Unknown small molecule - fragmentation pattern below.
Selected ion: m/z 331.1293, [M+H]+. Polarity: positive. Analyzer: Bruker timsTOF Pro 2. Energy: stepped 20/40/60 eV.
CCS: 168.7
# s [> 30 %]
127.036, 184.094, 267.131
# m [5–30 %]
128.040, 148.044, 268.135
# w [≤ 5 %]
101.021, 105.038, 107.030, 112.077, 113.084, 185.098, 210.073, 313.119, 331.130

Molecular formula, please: C15H20F2N2O2S
Proposed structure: c1(CN(C(=O)NC(C)CS(C)=O)C2CC2)c(F)cccc1F
